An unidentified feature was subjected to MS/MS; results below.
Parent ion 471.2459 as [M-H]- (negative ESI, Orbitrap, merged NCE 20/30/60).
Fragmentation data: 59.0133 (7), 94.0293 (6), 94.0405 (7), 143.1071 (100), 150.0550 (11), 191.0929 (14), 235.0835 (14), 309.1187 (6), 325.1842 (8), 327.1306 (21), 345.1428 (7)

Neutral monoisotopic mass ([M-H]-): 471.2459 + 1.0073 = 472.2532 Da
Of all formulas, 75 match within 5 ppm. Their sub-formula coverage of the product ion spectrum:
C16H41N8O2PS2 +0.1 ppm, 97%
C21H36N4O8 -0.3 ppm, 100%
C15H37FN10O2S2 +1.1 ppm, 97%
Candidate C21H36N4O8 preferred (-0.3 ppm, RDBE 6); candidates such as C16H41N8O2PS2 achieve the same coverage only with more heteroatom kinds.
What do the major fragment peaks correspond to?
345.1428 C13H21N4O7-, loss of C8H14O
327.1306 C13H19N4O6-, loss of C8H16O2
235.0835 C10H11N4O3-, loss of C11H24O5
191.0929 C8H15O5-, loss of C13H20N4O3
143.1071 C8H15O2-, loss of C13H20N4O6; fatty acyl carboxylate 8:0
94.0405 C4H4N3-, loss of C17H31NO8
59.0133 C2H3O2-, loss of C19H32N4O6; acetate or sugar cross-ring ion
Into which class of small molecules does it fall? Fatty acid esters
Annotated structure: Laninamivir octanoate (C21H36N4O8), CCCCCCCC(=O)OCC(O)C(OC)C1OC(C(=O)O)=CC(N=C(N)N)C1NC(C)=O
